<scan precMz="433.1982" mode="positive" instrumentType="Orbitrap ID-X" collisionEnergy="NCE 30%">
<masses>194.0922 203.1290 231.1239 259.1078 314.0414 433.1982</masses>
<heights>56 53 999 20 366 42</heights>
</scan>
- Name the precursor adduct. [M+H]+
- State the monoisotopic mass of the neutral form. 432.1910
- Molecular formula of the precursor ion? C23H25N6O3+
- Which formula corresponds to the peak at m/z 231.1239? C12H15N4O+
- Anyone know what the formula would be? C23H24N6O3
- Determine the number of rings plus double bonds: 15
- Annotated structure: COc1ccccc1-c1ccc(=O)n(C2CN(C(=O)c3ccc(N4CCCC4)nn3)C2)n1
